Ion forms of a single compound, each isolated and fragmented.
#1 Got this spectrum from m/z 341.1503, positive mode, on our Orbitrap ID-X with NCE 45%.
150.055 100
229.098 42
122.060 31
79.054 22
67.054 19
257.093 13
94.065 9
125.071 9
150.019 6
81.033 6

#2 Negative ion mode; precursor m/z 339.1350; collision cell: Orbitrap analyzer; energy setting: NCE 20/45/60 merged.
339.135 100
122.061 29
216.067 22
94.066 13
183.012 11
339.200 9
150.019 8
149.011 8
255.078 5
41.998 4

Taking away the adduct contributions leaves 340.1430 from 341.1503 as [M+H]+; 340.1423 from 339.1350 as [M-H]-.
- Top-ranked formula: C19H20N2O4
- Formula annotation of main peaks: from the [M+H]+ precursor, 257.093 C14H13N2O3+, 229.098 C13H13N2O2+, 150.055 C8H8NO2+, 122.060 C7H8NO+, 67.054 C5H7+
- Elucidated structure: CCc1cc(C(=O)Nc2ccc3c(c2)OC2(CCCC2)O3)cc(=O)[nH]1
